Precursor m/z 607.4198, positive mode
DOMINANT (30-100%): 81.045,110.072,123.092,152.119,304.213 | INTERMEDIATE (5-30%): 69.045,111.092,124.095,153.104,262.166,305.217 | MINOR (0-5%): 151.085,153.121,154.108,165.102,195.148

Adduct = [2M+H]+
Formula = C16H25N5O
Groups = secondary amine, imidazole, pyrazole
Smiles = CC(C)n1cncc1CNCC1CCCOC1c1cn[nH]c1
Instrument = Bruker timsTOF Pro 2
Collision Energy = 60 eV
Ccs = 251.3
